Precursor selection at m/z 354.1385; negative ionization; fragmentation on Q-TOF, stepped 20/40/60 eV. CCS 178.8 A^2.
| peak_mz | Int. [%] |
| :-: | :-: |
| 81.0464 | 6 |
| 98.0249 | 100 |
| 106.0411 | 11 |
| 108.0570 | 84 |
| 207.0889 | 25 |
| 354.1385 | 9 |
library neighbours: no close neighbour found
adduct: [M-H]-
formula: C18H18FN5O2
fragments: 207.0889 C9H11N4O2-, 108.0570 C5H6N3-, 98.0249 C4H4NO2-
rdbe: 12
smiles: CC(=O)NC(Cc1c[nH]c2cc(F)ccc12)C(=O)N1CCn2nccc21
